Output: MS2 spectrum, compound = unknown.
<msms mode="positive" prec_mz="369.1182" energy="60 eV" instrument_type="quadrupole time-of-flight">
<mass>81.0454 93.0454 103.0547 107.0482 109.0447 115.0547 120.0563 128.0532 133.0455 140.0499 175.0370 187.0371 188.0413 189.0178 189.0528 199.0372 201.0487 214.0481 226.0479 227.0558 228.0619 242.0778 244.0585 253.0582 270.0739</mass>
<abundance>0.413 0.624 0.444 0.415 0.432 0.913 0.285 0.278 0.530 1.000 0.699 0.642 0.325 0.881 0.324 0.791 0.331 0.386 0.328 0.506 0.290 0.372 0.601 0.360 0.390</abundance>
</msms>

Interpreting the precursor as [M+H]+ gives M = 369.1182 - 1.0073, i.e. 368.1109 Da.
Considering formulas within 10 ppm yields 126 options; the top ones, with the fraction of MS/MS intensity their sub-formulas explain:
C11H13FN10O4 +1.1 ppm, 92%
C16H18F2N4O2S -2.5 ppm, 95%
C14H12F4N8 -3.2 ppm, 93%
C16H15F3N4O3 +3.5 ppm, 100%
Best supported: C16H15F3N4O3, mass error +3.5 ppm, RDBE 10.
Candidate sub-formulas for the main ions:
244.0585 C11H9F3NO2+, loss of C5H7N3O
214.0481 C10H7F3NO+, loss of C6H9N3O2
199.0372 C10H6F3O+, loss of C6H10N4O2
187.0371 C9H6F3O+, loss of C7H10N4O2
175.0370 C8H6F3O+, loss of C8H10N4O2
140.0499 C10H6N+, loss of C6H10F3N3O3
115.0547 C9H7+, loss of C7H9F3N4O3
107.0482 C7H7O+, loss of C9H9F3N4O2
103.0547 C8H7+, loss of C8H9F3N4O3
Final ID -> NC(=O)c1cnc(N2CCOC(c3cccc(OC(F)(F)F)c3)C2)cn1 | C16H15F3N4O3
